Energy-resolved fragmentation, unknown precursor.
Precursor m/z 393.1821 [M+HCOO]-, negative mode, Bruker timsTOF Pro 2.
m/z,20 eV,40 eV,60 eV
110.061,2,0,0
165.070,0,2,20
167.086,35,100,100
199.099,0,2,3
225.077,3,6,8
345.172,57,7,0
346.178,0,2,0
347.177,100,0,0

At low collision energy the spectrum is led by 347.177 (C22H23N2O2-); at high energy, 167.086 (C13H11-) takes over.
Formula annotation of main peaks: 347.177 C22H23N2O2-, 167.086 C13H11-, 165.070 C13H9-. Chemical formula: C22H24N2O2. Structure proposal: Cc1noc(C)c1CCC(=O)NCC(c1ccccc1)c1ccccc1.
